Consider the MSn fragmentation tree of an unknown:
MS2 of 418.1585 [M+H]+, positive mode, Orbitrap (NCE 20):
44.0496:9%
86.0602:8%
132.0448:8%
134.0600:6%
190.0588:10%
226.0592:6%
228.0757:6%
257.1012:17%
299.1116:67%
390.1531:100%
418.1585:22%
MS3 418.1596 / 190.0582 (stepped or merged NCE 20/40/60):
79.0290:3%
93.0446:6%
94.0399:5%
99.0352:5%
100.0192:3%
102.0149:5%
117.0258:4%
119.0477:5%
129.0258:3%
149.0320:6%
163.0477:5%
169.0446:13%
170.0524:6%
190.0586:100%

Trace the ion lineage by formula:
C19H19F3N7O+, minus C12H12N4O gives C7H7F3N3+
Deduce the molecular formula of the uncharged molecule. C19H18F3N7O. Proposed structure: O=C(Cn1nnc2ccccc21)N1CC2CN(c3nccc(C(F)(F)F)n3)CC2C1.
